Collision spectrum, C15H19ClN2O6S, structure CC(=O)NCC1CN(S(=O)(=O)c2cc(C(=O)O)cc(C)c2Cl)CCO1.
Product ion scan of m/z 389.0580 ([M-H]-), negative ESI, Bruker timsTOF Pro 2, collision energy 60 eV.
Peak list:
strong (>30%): 98.9307 141.0104 [C7H6ClO-] 157.0975 [C7H13N2O2-]
medium (5-30%): 79.9566 [O3S-] 125.0152 130.0660 188.9782 [C7H6ClO2S-] 194.0314 204.9693 204.9746 [C7H6ClO3S-] 230.0044 [C9H9ClNO2S-]
weak (<5%): 151.0063
CCS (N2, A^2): 179.5
